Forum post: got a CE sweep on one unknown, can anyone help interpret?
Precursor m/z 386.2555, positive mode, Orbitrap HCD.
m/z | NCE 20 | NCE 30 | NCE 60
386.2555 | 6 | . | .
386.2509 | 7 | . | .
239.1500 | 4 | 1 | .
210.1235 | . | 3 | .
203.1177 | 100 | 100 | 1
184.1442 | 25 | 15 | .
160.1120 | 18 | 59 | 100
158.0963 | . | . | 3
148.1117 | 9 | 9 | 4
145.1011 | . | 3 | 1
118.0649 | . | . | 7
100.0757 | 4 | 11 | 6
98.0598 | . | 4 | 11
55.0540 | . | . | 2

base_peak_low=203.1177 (C12H15N2O+); base_peak_high=160.1120 (C11H14N+)
ADDUCT	[M+H]+
FRAGMENTS	203.1177 C12H15N2O+, 184.1442 C9H18N3O+, 160.1120 C11H14N+, 100.0757 C5H10NO+, 98.0598 C5H8NO+
FORMULA	C21H31N5O2
SMILES	O=C(NCc1ccccc1N1CCCC1)N1CCN(C(=O)N2CCCC2)CC1
